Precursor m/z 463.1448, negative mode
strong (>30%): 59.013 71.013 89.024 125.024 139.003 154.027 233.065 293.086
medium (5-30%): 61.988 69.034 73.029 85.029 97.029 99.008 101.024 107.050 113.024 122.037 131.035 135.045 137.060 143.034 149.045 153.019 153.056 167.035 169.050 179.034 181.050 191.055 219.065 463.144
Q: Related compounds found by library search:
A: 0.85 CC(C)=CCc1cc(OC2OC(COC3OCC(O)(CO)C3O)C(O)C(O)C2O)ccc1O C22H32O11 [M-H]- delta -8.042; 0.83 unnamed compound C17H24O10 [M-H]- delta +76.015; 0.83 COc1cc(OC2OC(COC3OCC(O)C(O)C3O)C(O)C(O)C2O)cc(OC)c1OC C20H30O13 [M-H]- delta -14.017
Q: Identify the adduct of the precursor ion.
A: [M-H]-
Q: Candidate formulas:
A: C24H21F5N2O2 (-0.5 ppm), C25H25F4O2P (-1.6 ppm), C19H28O13 (-2.0 ppm); 150 CHNOPSFCl formulas within 5 ppm
Q: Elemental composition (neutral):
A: C19H28O13
Q: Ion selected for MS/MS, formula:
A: C19H27O13-
Q: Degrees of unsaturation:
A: 6
Q: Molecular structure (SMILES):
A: COc1cc(OC2OC(COC3OCC(O)(CO)C3O)C(O)C(O)C2O)cc(OC)c1O
Q: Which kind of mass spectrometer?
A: Orbitrap ID-X
Q: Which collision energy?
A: stepped or merged NCE 20/30/60
